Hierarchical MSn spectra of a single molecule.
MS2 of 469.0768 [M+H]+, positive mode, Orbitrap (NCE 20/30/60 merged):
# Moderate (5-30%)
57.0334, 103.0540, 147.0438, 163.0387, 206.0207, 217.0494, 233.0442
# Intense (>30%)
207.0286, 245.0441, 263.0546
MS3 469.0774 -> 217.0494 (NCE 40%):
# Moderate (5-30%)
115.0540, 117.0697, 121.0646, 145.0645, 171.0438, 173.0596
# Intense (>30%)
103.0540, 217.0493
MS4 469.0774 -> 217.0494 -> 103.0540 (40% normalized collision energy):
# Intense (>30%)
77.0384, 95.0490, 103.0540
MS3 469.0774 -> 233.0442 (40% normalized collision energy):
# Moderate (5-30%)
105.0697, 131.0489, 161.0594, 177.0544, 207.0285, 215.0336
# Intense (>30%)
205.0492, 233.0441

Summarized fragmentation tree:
C23H17O11+ -(C11H8O7)-> C12H9O4+ -(C4H2O4)-> C8H7+
C23H17O11+ -(C11H8O6)-> C12H9O5+
1. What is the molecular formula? C23H16O11
2. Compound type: Organoheterocyclic compounds > Benzopyrans > 1-benzopyrans
3. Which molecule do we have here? cromolyn
4. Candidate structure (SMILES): O=C(O)c1cc(=O)c2c(OCC(O)COc3cccc4oc(C(=O)O)cc(=O)c34)cccc2o1
